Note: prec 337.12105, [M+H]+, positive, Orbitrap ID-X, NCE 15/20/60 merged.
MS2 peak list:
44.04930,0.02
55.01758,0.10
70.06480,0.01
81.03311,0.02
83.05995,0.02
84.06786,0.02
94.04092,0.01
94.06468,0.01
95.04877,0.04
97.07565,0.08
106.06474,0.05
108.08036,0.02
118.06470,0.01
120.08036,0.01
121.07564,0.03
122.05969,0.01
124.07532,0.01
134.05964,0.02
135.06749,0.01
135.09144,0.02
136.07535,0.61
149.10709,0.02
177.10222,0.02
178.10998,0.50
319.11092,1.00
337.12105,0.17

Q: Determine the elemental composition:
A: C16H20N2O4S
Q: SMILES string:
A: O=S(=O)(c1ccccc1)N1CCN(CC(O)c2ccco2)CC1
